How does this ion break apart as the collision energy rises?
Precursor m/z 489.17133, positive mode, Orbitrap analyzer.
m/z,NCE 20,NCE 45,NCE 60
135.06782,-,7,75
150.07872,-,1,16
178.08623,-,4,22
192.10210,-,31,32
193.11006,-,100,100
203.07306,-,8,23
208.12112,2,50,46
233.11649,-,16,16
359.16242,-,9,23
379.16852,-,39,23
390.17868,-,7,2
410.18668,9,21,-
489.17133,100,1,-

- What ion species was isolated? [M+H]+
- Fragment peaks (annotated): 410.18668 C21H23FN6O2+; 379.16852 C20H20FN6O+; 203.07306 C10H8FN4+; 192.10210 C11H14NO2+; 178.08623 C10H12NO2+
- Predicted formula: C22H25FN6O4S
- Resolved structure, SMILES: COc1cc(N2CCOCC2)ccc1Nc1ncc(F)c(Nc2ccccc2NS(C)(=O)=O)n1
